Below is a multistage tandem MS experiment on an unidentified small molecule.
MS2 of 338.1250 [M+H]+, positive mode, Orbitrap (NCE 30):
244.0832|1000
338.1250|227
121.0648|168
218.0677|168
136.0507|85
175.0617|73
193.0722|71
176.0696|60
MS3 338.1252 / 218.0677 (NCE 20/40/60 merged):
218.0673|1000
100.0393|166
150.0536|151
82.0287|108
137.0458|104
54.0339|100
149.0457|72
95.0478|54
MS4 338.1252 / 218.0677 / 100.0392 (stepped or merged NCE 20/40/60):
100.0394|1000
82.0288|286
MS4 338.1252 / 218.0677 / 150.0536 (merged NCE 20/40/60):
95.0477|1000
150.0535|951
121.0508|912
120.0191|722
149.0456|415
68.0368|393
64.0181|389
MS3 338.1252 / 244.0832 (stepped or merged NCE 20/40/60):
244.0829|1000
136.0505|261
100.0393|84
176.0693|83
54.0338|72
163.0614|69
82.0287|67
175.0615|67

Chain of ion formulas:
C17H16N5O3+, minus C8H8O gives C9H8N5O2+, minus C3H2NO gives C6H6N4O+
C17H16N5O3+, minus C6H6O gives C11H10N5O2+
formula	C17H15N5O3
smiles	C(c1ccon1)n1cnc2c(cnn2CCOc2ccccc2)c1=O
